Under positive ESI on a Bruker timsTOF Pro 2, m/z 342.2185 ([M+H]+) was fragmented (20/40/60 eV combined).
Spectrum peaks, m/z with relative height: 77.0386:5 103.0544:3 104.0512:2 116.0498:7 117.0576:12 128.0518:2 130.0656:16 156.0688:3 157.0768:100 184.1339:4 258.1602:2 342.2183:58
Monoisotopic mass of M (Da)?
341.2103
Parent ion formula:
C20H28N3O2+
What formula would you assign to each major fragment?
184.1339 C10H18NO2+, 157.0768 C10H9N2+, 117.0576 C8H7N+, 77.0386 C6H5+
Assignment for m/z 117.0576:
C8H7N+
To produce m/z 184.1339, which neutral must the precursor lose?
C10H10N2
Class-specific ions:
77.0386 = phenyl
Formula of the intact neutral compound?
C20H27N3O2
Total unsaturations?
9
Notes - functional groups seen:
tertiary amine; benzene ring; pyrazole
Structure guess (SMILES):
c1ccc(-n2ccc(CN(CC3CCCO3)CC3CCCO3)n2)cc1
